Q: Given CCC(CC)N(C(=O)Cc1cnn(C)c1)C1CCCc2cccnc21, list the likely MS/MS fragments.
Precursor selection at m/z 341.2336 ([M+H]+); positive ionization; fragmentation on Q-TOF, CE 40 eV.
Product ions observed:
(95.0611,149) "C5H7N2+"
(117.0578,117) "C8H7N+"
(123.0555,51) "C6H7N2O+"
(130.0659,35) "C9H8N+"
(132.0814,999) "C9H10N+"
(140.0823,65) "C6H10N3O+"
(210.1605,26) "C11H20N3O+"
